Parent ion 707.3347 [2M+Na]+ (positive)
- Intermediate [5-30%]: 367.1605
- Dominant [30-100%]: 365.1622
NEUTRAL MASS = 342.1726
FORMULA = C15H26N4O3S
INSTRUMENT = Bruker timsTOF Pro 2
COLLISION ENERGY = 40 eV
CCS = 268.4
